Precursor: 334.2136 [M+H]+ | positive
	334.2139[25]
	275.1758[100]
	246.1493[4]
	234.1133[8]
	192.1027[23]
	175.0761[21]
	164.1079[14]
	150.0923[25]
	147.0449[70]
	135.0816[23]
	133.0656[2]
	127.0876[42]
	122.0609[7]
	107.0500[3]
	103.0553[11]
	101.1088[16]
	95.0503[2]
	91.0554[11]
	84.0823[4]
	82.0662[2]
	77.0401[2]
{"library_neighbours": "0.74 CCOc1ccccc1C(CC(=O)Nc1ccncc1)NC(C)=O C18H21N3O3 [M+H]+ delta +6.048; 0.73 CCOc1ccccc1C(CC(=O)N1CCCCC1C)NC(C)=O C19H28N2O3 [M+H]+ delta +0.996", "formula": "C18H27N3O3", "smiles": "CCOc1ccccc1C(CC(=O)N1CCC(CN)C1)NC(C)=O", "instrument": "Bruker timsTOF Pro 2", "collision_energy": "20/40/60 eV combined", "ccs": "181.8"}
